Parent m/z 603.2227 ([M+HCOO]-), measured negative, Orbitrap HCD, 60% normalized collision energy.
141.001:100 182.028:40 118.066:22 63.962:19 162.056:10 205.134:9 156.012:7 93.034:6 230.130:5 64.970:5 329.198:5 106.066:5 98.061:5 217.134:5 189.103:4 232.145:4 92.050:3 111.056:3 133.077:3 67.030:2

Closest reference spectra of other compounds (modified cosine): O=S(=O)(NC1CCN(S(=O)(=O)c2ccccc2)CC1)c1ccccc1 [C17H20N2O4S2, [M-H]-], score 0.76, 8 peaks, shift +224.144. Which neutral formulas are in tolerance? C19H36F6N6O2S2 (-0.1 ppm), C22H40Cl2F4N2O5 (-1.0 ppm), C26H34N6O6S (-2.8 ppm), C31H33F3O6 (+2.8 ppm), C34H38O3S2 (-3.1 ppm); 255 CHNOPSFCl formulas within 5 ppm. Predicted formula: C26H34N6O6S. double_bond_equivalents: 13. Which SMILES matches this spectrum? NC(N)=NCCCCC(=O)Nc1ccc(CC(NC(=O)C2CCCN2S(=O)(=O)c2ccccc2)C(=O)O)cc1.
